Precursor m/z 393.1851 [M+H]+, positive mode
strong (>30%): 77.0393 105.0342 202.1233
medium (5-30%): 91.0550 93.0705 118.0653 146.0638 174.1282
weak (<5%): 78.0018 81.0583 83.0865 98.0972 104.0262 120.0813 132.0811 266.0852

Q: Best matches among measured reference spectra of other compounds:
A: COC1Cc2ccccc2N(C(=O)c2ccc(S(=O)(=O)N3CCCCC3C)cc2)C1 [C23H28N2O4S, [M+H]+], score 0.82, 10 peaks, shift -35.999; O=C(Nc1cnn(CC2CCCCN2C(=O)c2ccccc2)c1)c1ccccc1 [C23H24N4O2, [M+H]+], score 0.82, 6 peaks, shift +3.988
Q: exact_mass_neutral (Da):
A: 392.1770
Q: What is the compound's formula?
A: C20H28N2O4S
Q: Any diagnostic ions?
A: 105.0342 = benzoyl, 77.0393 = phenyl
Q: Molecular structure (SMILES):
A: O=C(NC1CCOC1C1CC1)c1ccc(S(=O)(=O)N2CCCCCC2)cc1
Q: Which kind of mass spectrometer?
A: Bruker timsTOF Pro 2
Q: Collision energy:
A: 60 eV
Q: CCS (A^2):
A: 204.7
